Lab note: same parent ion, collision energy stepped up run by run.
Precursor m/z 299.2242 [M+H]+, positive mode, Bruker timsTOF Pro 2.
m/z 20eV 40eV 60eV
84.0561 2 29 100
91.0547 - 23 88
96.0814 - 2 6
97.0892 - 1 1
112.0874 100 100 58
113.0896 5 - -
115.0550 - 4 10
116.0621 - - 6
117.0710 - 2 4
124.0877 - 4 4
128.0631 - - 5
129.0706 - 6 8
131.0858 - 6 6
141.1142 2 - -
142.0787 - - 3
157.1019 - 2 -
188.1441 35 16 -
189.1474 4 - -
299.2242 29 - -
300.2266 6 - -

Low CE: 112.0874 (C5H10N3+) most intense. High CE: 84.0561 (C3H6N3+) most intense.
- Assign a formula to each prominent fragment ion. 188.1441 C13H18N+; 112.0874 C5H10N3+; 91.0547 C7H7+; 84.0561 C3H6N3+
- Predicted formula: C18H26N4
- 2D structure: CCn1c(C)nnc1CNC1CCCC1Cc1ccccc1
